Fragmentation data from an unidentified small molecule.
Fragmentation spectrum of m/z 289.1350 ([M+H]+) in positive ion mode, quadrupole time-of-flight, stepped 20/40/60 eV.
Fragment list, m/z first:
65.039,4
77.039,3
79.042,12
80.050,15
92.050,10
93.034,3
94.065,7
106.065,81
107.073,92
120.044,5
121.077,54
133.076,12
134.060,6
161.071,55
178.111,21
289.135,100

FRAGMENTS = 161.071 C9H9N2O+; 121.077 C7H9N2+; 107.073 C7H9N+; 106.065 C7H8N+; 80.050 C5H6N+
FORMULA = C16H17FN2O2
SMILES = CC(Oc1ccccc1F)C(=O)NC(C)c1ccncc1
